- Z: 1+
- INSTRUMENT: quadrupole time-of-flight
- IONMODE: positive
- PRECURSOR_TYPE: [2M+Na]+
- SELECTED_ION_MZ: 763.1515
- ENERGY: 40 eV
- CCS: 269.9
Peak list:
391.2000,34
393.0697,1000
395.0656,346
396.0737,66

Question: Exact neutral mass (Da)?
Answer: 370.0808
Question: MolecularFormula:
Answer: C16H14ClF3N4O
